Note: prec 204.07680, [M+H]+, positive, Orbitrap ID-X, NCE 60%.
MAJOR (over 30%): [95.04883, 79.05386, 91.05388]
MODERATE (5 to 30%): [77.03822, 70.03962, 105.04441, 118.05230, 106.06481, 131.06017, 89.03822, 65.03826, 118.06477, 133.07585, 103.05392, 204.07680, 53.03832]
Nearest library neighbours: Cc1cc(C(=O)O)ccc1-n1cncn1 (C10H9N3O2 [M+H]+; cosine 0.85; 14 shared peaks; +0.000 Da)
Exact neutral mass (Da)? 203.0695
So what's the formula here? C10H9N3O2
Label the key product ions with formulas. 95.04883 C6H7O+, 91.05388 C7H7+, 79.05386 C6H7+, 77.03822 C6H5+, 70.03962 C2H4N3+
What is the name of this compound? 2-methyl-4-(1H-1,2,4-triazol-1-yl)benzoic acid
Which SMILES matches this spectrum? Cc1cc(-n2cncn2)ccc1C(=O)O
